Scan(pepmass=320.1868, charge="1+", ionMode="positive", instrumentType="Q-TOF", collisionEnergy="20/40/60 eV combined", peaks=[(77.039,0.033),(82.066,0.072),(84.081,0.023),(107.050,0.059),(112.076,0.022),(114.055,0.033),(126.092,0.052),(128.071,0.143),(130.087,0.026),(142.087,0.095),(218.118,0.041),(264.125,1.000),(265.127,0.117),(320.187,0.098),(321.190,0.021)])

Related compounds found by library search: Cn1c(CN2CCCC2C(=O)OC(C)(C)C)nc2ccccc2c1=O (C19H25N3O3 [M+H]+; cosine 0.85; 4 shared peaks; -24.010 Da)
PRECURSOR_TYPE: [M+H]+
Formula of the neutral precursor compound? C18H25NO4
Fragment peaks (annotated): 264.125 C14H18NO4+, 142.087 C7H12NO2+, 128.071 C6H10NO2+
Connectivity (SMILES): c1cccc(OCC(=O)N2CCC(C(=O)O)CC2)c1C(C)(C)C
